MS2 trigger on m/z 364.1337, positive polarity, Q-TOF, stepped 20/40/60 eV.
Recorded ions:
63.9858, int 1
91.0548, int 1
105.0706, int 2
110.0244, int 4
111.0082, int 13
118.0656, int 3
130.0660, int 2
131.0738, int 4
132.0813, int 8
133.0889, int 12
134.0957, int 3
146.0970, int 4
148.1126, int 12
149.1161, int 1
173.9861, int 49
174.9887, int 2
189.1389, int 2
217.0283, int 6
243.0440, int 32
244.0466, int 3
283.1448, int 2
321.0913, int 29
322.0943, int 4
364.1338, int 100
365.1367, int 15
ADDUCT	[M+H]+
NEUTRAL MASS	363.1253
PRECURSOR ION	C17H22N3O4S+
FRAGMENTS	321.0913 C15H17N2O4S+; 173.9861 C5H4NO4S+; 148.1126 C10H14N+; 133.0889 C9H11N+; 132.0813 C9H10N+
FORMULA	C17H21N3O4S
RDBE	9
GROUPS	amide; aniline nitrogen; sulfonamide; benzene ring; piperazine; furan
SMILES	Cc1cccc(N2CCN(C(=O)c3ccc(S(N)(=O)=O)o3)CC2)c1C
